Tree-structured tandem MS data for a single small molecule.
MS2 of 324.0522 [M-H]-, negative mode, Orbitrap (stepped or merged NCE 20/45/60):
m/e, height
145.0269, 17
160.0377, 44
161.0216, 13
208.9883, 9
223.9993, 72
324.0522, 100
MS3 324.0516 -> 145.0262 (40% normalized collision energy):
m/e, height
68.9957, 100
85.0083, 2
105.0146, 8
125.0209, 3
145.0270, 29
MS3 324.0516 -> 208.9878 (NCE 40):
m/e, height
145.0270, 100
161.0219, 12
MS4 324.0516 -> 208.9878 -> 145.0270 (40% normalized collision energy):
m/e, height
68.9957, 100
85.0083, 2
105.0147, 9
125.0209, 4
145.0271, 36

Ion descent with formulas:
C12H13F3NO4S- -(C5H9NO4S)-> C7H4F3-
Formula	C12H14F3NO4S
Smiles	O=S(=O)(NCC1(O)CCOC1)c1ccc(C(F)(F)F)cc1
